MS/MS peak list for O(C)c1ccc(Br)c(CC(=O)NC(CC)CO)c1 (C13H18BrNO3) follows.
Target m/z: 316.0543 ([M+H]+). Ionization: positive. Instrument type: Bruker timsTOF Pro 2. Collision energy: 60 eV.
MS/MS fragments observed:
strong (>30%): 89.0395 [C7H5+] 90.0473 [C7H6+] 91.0552 [C7H7+] 105.0346 [C7H5O+] 120.0579 [C8H8O+] 168.9654 [C7H6Br+] 198.9759 [C8H8BrO+]
medium (5-30%): 77.0397 [C6H5+] 119.0500 [C8H7O+]
weak (<5%): 107.0498 [C7H7O+] 122.0741 [C8H10O+] 155.9580 [C6H5Br+] 183.9518 [C7H5BrO+]
